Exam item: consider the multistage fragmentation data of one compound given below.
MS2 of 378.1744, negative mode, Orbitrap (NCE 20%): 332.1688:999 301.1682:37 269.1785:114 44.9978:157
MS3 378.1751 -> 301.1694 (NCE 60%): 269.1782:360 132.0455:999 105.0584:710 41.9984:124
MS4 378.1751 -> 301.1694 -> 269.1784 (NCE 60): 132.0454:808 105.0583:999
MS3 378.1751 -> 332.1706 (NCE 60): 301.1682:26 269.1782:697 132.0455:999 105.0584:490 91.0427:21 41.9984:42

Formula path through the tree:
C20H28NO4S- -(CH2O2)-> C19H26NO2S-
Which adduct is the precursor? [M+HCOO]-. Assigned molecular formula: C19H27NO2S. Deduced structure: C[S+]([O-])Cc1cccc(NC(=O)C2CCC3CCCCC3C2)c1. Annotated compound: N-[3-(methanesulfinylmethyl)phenyl]-decahydronaphthalene-2-carboxamide.
